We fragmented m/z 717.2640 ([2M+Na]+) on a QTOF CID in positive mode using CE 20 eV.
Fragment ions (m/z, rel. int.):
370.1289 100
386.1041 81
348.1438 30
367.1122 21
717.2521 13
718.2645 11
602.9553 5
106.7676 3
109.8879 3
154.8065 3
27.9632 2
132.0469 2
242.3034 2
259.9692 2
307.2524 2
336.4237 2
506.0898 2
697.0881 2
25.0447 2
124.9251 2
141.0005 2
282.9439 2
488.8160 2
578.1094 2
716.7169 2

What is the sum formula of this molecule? C19H17N5O2
Deduced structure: O=c1c2nnn(-c3ccccc3)c2ncn1CCCOc1ccccc1
